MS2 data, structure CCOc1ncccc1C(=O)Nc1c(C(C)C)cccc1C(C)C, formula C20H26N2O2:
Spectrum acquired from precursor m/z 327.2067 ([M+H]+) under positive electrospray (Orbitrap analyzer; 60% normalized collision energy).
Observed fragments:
[80.0491, 35] = C5H6N+ | [96.0440, 96] = C5H6NO+ | [112.0390, 153] | [122.0233, 1000] = C6H4NO2+ | [122.0597, 97] = C7H8NO+ | [124.0390, 51] = C6H6NO2+
[144.0806, 105] = C10H10N+ | [150.0547, 646] = C8H8NO2+ | [186.1277, 42] = C13H16N+ | [197.0707, 75]
